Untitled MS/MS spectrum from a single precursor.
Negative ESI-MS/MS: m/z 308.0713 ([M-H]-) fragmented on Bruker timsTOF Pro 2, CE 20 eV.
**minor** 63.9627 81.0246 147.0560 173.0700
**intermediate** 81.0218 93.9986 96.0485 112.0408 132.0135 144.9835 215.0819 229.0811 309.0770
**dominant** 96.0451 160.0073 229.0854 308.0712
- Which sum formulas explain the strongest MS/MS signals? 215.0819 C12H11N2O2-, 160.0073 C5H6NO3S-, 144.9835 C4H3NO3S-, 132.0135 C4H6NO2S-, 112.0408 C5H6NO2-, 93.9986 CH4NO2S-, 81.0218 C4H3NO-, 63.9627 O2S-
- what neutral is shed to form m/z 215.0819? CH3NO2S
- Which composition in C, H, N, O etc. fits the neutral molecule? C13H15N3O4S
- Proposed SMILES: CNS(=O)(=O)c1ccc(C(=O)NC(C)c2ccccn2)o1
- Which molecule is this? 5-(methylsulfamoyl)-N-[1-(pyridin-2-yl)ethyl]furan-2-carboxamide
